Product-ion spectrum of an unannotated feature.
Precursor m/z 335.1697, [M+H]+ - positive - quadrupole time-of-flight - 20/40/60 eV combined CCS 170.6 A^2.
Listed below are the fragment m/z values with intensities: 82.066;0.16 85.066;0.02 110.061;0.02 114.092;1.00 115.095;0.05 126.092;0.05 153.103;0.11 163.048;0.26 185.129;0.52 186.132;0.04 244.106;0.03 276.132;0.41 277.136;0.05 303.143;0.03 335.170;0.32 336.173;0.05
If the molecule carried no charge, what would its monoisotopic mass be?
334.1617
Ion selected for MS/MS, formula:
C14H22F3N4O2+
Give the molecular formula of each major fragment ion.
276.132 C12H17F3N3O+; 185.129 C9H17N2O2+; 163.048 C6H6F3N2+; 114.092 C6H12NO+; 82.066 C5H8N+
What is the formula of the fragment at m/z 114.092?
C6H12NO+
Loss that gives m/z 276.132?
C2H5NO
Formula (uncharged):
C14H21F3N4O2
Double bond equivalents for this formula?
5
Q: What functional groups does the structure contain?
amide; methoxy; tertiary amine; pyrrolidine; imidazole; trifluoromethyl
Suggested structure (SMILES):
CNC(=O)C1(COC)CCCN1Cc1nccn1CC(F)(F)F
